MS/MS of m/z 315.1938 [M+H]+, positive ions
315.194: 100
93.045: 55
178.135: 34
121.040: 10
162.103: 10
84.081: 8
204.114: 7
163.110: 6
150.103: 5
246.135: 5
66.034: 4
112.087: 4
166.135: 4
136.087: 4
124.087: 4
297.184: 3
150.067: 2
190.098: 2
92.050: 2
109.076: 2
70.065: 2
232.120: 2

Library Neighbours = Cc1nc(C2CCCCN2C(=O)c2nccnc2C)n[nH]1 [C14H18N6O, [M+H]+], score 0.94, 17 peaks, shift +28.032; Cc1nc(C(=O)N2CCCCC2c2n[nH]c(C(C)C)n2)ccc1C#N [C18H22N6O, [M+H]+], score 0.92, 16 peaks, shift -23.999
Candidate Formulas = C16H22N6O (+3.2 ppm), C10H24F2N6O3 (-4.0 ppm), C13H28F2N2O2S (+8.2 ppm), C18H31ClS (+9.6 ppm); 22 CHNOPSFCl formulas within 10 ppm
Formula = C16H22N6O
Precursor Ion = C16H23N6O+
Rdbe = 9
Name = 2-methyl-3-{2-[5-(propan-2-yl)-1H-1,2,4-triazol-3-yl]piperidine-1-carbonyl}pyrazine
Smiles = Cc1nccnc1C(=O)N1CCCCC1c1n[nH]c(C(C)C)n1
Instrument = Bruker timsTOF Pro 2
Collision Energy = 20/40/60 eV combined
Ccs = 174.8
